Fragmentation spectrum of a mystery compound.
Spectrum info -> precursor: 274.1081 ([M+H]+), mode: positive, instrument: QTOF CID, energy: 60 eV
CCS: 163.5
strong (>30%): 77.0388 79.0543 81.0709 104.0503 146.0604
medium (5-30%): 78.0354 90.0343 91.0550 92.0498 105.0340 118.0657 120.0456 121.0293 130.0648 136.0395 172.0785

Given [M+H]+, one obtains M = 274.1081 - 1.0073 = 273.1008 Da.
Note: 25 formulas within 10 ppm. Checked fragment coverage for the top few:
C15H15NO4 +2.6 ppm, 100%
C9H16N5O3P +6.4 ppm, 100%
C13H12FN5O -6.5 ppm, 100%
Rather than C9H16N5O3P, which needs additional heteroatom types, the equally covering C15H15NO4 is selected (+2.6 ppm, RDBE 9).
Sub-formulas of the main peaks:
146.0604 C9H8NO+, loss of C6H8O3
104.0503 C7H6N+, loss of C8H10O4
81.0709 C6H9+, loss of C9H7NO4
79.0543 C6H7+, loss of C9H9NO4
77.0388 C6H5+, loss of C9H11NO4; phenyl
Fragmentation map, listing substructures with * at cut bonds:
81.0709 *C1CCCCC1*
77.0388 *c1cccc(*)c1
Assigned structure O=C(O)c1cccc(N2C(=O)C3CCCCC3C2=O)c1; molecular formula C15H15NO4.
